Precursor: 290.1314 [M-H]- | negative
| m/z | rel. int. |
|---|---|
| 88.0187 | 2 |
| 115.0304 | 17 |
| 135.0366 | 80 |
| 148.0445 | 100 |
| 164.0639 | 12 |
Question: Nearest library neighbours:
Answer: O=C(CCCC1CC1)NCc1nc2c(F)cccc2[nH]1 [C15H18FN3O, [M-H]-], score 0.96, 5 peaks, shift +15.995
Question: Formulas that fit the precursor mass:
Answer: C15H18FN3O2 (+1.3 ppm), C10H21F4N3S (-1.9 ppm), C8H15F2N9O (+6.6 ppm); 18 CHNOPSFCl formulas within 10 ppm
Question: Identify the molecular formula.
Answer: C15H18FN3O2
Question: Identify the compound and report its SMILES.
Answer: c12ccc(F)cc1nc(CNC(=O)C(C)(O)C1CCC1)[nH]2
Question: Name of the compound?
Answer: 2-cyclobutyl-N-[(5-fluoro-1H-1,3-benzodiazol-2-yl)methyl]-2-hydroxypropanamide
Question: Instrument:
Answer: Bruker timsTOF Pro 2
Question: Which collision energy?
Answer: 60 eV
Question: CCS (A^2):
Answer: 170.4
